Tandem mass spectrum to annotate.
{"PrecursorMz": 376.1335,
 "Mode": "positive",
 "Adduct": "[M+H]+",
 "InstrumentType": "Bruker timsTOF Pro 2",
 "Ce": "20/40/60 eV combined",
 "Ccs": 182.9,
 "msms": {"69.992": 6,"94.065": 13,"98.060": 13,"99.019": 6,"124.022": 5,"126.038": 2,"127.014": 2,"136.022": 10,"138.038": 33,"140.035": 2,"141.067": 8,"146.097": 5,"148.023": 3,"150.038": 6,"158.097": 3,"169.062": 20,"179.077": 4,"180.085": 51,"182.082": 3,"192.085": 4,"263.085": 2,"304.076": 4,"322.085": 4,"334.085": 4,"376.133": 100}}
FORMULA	C18H21N3O4S
GROUPS	amide, imide, urea, thioether, benzene ring
SMILES	CC1CCN(C(=O)CN2C(=O)C(=O)N(C(C)C)C2=O)c2ccccc2S1
